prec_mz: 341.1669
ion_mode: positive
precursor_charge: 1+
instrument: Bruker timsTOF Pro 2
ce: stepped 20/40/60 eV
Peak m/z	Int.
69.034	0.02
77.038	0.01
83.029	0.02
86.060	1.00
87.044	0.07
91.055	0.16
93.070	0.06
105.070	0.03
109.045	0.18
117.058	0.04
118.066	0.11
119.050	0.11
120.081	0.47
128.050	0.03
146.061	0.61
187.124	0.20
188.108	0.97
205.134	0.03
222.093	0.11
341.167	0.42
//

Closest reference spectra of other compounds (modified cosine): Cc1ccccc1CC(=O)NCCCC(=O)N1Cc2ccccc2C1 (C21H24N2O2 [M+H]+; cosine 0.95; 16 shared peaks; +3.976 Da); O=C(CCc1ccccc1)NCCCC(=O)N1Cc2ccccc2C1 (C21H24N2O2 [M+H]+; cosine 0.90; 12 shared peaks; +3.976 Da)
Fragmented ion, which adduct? [M+H]+
Theoretical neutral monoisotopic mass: 340.1587
State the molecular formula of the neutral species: C20H21FN2O2
MS2 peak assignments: 120.081 C8H10N+, 109.045 C7H6F+, 86.060 C4H8NO+
Which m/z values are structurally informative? 109.045 = fluorobenzyl, 91.055 = benzyl/tropylium
Propose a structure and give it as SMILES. O=C(Cc1cccc(F)c1)NCCCC(=O)N1Cc2ccccc2C1
